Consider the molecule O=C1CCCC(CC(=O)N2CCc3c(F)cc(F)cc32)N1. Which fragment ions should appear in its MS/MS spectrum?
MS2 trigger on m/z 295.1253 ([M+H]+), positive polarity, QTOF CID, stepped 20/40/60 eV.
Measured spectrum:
(70.066, 0.06),
(98.061, 1.00),
(140.071, 0.20),
(156.063, 0.21),
(164.031, 0.03),
(198.073, 0.08),
(295.126, 0.48)
CCS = 170.6
